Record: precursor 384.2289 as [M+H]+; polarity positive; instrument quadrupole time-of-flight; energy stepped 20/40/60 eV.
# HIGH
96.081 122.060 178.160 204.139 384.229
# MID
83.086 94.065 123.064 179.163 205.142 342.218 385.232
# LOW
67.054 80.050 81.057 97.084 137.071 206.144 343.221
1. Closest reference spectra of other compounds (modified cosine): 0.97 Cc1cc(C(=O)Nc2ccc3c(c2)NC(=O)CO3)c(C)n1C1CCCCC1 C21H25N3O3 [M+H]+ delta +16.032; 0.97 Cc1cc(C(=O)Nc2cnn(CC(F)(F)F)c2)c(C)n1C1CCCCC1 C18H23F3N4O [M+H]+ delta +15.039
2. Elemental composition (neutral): C22H29N3O3
3. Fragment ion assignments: 204.139 C13H18NO+, 178.160 C12H20N+, 122.060 C7H8NO+
4. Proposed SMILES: COc1cc(NC(=O)c2cc(C)n(C3CCCCC3)c2C)ccc1NC(C)=O
